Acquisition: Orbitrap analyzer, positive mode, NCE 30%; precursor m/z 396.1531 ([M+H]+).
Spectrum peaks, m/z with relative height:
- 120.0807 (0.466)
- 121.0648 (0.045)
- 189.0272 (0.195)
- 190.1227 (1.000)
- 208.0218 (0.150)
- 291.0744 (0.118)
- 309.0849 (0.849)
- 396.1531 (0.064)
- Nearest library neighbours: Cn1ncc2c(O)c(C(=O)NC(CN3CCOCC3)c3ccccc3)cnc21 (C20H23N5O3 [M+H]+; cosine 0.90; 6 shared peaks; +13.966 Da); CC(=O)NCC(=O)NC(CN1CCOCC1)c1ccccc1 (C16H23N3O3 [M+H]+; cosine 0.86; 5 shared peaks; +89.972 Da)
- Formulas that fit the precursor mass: C14H26N3O8P (+0.2 ppm), C19H20F3N3O3 (+0.4 ppm), C11H24F3N5O5S (+2.0 ppm), C27H22ClN (+4.4 ppm), C14H29ClF2NO5P (+4.6 ppm); 65 CHNOPSFCl formulas within 5 ppm
- Proposed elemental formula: C19H20F3N3O3
- Composition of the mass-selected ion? C19H21F3N3O3+
- Inferred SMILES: O=C(NC(CN1CCOCC1)c1ccccc1)c1cc(C(F)(F)F)c[nH]c1=O
